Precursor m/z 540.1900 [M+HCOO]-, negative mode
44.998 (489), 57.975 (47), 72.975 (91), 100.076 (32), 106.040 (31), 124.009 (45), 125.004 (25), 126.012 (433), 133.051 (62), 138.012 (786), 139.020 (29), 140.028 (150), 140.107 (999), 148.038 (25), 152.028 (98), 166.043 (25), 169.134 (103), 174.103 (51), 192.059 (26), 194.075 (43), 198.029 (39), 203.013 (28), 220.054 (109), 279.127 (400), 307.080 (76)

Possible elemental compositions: C24H34Cl2F3NO2 (-0.1 ppm), C23H28F3N5O2S (+0.4 ppm), C18H23F6N9O (-2.4 ppm), C17H33N7O6S2 (-3.2 ppm), C17H39ClN3O7PS (-3.4 ppm); 139 CHNOPSFCl formulas within 5 ppm
Which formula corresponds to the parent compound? C23H28F3N5O2S
How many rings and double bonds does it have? 11
Report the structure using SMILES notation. CCCNC(=O)C1CCCN(c2ccc(SCC(=O)NCc3ccc(C(F)(F)F)cc3)nn2)C1
Which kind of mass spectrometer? Orbitrap ID-X
Collision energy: NCE 60
